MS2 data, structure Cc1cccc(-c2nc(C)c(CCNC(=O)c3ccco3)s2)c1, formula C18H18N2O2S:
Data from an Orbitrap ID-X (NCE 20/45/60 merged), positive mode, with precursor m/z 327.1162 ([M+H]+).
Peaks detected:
216.0842=100 (C13H14NS+)
327.1164=61 (C18H19N2O2S+)
65.0382=28
99.0259=23
95.0124=17 (C5H3O2+)
203.0761=13 (C12H13NS+)
58.9947=6
118.0647=5
